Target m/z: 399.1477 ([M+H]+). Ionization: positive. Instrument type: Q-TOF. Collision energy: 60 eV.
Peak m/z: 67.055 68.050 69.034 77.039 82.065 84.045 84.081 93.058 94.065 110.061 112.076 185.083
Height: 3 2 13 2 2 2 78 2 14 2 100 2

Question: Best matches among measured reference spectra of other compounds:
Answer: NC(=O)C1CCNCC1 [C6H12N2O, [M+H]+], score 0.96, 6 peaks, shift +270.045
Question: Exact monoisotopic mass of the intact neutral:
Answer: 398.1397
Question: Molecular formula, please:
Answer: C22H23ClN2O3
Question: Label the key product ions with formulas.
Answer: 112.076 C6H10NO+, 94.065 C6H8N+, 84.081 C5H10N+, 69.034 C4H5O+, 67.055 C5H7+
Question: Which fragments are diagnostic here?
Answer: 84.081 = tetrahydropyridinium (piperidine type)
Question: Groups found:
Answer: amide; benzene ring; piperidine; aryl chloride
Question: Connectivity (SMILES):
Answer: N(C(=O)C1CCN(C(=O)C2CC2)CC1)c1ccccc1Oc1ccccc1Cl
Question: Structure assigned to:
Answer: N-[2-(2-chlorophenoxy)phenyl]-1-cyclopropanecarbonylpiperidine-4-carboxamide
